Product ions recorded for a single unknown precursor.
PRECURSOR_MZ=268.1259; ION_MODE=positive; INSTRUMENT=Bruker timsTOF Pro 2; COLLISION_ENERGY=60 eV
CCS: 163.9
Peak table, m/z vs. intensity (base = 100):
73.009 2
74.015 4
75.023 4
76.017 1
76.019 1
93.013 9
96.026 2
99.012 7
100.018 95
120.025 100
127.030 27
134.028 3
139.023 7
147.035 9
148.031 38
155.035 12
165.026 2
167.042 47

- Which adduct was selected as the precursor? [M+H]+
- What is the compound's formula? C13H15F2N3O
- 2D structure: CCCNC(=O)CCNc1c(F)cc(C#N)cc1F
